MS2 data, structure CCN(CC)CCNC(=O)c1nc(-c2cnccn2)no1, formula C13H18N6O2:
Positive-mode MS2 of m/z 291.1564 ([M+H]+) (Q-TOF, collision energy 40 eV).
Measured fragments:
over 30%: 100.113 [C6H14N+], 115.087 [C5H11N2O+], 143.119 [C7H15N2O+]
5 to 30%: 72.081 [C4H10N+], 79.029 [C4H3N2+], 87.092 [C4H11N2+], 121.052 [C5H5N4+], 147.031 [C6H3N4O+]
CCS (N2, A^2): 172.8
